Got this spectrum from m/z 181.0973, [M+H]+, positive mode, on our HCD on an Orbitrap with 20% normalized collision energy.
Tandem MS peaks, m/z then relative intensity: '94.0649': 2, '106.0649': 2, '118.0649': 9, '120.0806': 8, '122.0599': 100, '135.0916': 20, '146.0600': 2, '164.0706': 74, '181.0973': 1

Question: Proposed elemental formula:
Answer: C9H12N2O2
Question: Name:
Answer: 4-Amino-L-Phenylalanine
Question: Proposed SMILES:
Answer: Nc1ccc(CC(N)C(=O)O)cc1
Question: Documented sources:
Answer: Vigna vexillata, Streptomyces venezuelae, Vigna longissima, Vigna lobatifolia, among others
